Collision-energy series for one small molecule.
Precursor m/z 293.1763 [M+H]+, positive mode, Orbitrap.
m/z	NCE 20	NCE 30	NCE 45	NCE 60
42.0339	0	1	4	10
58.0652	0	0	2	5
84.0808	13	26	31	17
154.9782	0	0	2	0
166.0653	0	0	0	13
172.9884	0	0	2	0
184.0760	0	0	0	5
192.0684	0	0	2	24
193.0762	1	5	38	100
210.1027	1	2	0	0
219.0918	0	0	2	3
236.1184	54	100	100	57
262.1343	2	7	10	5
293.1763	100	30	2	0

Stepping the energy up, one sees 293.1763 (C18H21N4+) lose its lead to 193.0762 (C13H9N2+).
1. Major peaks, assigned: 236.1184 C15H14N3+; 193.0762 C13H9N2+; 192.0684 C13H8N2+; 166.0653 C12H8N+; 84.0808 C5H10N+
2. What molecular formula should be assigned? C18H20N4
3. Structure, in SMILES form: CN1CCN(C2=Nc3ccccc3Nc3ccccc32)CC1
4. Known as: Deschloroclozapine
